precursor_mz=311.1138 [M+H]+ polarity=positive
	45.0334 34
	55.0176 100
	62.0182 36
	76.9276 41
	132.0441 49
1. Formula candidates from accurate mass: C16H14N4O3 (-0.2 ppm), C16H22O2S2 (+1.3 ppm), C10H19ClF4N2O2 (-1.9 ppm), C9H14N10OS (-2.4 ppm), C10H15N8O2P (+3.1 ppm); 24 CHNOPSFCl formulas within 5 ppm
2. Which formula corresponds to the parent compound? C16H14N4O3
3. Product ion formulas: 132.0441 C8H6NO+; 55.0176 C3H3O+; 45.0334 C2H5O+
4. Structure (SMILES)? COCC(=O)Nc1ccccc1-c1nc(-c2cccnc2)no1
5. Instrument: Orbitrap ID-X
6. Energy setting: 60% (normalized)
